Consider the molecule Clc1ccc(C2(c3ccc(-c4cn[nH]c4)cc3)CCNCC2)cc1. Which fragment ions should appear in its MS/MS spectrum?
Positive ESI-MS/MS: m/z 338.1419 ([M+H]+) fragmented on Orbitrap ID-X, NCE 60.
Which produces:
MAJOR [above 30% of base peak]: m/z 42.034 [C2H4N+]; 56.049 [C3H6N+]
MODERATE [5-30%]: m/z 125.015 [C7H6Cl+]; 130.078 [C10H10+]; 137.015 [C8H6Cl+]; 139.031 [C8H8Cl+]; 145.076 [C9H9N2+]; 165.047 [C10H10Cl+]; 197.108 [C13H13N2+]
MINOR [below 5%]: m/z 41.026 [C2H3N+]; 129.070 [C10H9+]; 157.076 [C10H9N2+]; 169.076 [C11H9N2+]; 171.092 [C11H11N2+]; 281.085 [C17H14ClN2+]
